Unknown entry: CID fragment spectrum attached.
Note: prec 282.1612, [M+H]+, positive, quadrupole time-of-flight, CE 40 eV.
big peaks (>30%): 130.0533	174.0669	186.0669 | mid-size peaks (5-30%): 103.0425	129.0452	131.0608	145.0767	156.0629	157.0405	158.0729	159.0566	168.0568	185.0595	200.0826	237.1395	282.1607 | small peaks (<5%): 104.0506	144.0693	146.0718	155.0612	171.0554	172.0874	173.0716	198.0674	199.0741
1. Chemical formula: C17H19N3O
2. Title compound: N-{spiro[2.5]octan-1-yl}-1,6-naphthyridine-4-carboxamide
3. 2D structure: C(=O)(NC1CC12CCCCC2)c1ccnc2ccncc12
